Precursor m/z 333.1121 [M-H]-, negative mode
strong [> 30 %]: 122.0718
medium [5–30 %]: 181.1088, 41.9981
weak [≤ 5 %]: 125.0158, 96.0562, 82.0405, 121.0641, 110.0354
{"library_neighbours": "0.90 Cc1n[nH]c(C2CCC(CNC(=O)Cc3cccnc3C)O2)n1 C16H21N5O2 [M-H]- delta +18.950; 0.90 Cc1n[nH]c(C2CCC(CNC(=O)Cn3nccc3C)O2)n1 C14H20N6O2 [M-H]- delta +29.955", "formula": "C16H19ClN4O2", "groups": "amide; benzene ring; aryl chloride", "smiles": "Cc1nc(C2CCC(CNC(=O)Cc3ccccc3Cl)O2)n[nH]1", "instrument": "Orbitrap ID-X", "collision_energy": "NCE 60"}
